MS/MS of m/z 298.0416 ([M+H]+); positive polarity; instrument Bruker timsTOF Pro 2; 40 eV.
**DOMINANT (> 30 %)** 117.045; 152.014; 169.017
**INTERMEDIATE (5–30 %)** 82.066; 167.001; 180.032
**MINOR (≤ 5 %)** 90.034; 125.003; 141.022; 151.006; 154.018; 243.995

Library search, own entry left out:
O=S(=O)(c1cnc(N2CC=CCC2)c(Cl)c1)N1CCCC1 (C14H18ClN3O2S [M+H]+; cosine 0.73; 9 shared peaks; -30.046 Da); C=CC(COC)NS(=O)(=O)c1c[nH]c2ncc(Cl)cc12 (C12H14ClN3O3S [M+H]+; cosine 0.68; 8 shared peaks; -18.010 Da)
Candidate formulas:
C12H12ClN3O2S (+1.5 ppm), C10H14ClFNO4P (+3.4 ppm), C14H10ClF2NO2 (-8.4 ppm); 61 CHNOPSFCl formulas within 10 ppm
Chemical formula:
C12H12ClN3O2S
Formula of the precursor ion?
C12H13ClN3O2S+
Structure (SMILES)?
c1[nH]c2ncc(Cl)cc2c1S(=O)(=O)N(C)CC#CC
